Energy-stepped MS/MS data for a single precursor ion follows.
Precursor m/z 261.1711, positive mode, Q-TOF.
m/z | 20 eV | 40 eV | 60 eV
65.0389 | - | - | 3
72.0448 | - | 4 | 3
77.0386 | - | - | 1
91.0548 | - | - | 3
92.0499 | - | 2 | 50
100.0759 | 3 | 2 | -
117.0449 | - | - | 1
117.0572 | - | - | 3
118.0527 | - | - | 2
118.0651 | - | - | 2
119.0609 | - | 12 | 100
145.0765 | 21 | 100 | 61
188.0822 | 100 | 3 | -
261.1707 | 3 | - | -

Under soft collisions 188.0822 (C10H10N3O+) leads; under hard collisions 119.0609 (C7H7N2+) leads.
Adduct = [M+H]+
Formula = C14H20N4O
Smiles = CCN(CC)C(=O)NCc1cn2cccc(C)c2n1
